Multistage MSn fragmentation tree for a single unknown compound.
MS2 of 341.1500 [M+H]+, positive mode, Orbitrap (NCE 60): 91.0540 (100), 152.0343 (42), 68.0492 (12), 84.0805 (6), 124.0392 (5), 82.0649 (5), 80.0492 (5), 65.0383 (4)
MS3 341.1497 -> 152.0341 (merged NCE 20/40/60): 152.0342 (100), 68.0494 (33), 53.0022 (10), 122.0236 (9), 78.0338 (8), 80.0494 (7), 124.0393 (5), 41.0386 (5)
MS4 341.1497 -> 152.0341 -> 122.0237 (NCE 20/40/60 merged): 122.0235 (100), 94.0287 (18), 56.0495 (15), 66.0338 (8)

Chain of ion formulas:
C19H21N2O4+ -(C12H15NO)-> C7H6NO3+ -(CH2O)-> C6H4NO2+
Q: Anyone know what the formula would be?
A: C19H20N2O4
Q: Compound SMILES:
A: C(OCC1CCN(C(=O)c2cncc(C(=O)O)c2)C1)c1ccccc1
